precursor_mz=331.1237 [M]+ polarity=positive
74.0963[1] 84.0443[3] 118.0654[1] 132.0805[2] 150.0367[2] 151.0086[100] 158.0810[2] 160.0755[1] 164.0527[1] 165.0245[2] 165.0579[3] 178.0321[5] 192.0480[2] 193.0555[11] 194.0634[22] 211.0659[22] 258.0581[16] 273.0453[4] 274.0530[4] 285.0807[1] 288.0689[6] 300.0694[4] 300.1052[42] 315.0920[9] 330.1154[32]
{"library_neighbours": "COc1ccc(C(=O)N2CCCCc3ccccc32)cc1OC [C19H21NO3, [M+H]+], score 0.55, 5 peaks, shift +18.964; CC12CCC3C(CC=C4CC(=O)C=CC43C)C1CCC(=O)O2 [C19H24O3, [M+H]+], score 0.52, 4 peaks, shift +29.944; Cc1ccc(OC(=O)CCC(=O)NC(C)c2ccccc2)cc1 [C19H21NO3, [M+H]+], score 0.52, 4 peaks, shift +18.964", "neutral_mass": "331.1242", "formula": "C18H21NO3S", "smiles": "COc1cccc(C(=O)c2c(N)sc3c2CCC(C)C3)c1OC", "instrument": "Orbitrap ID-X", "collision_energy": "NCE 45"}
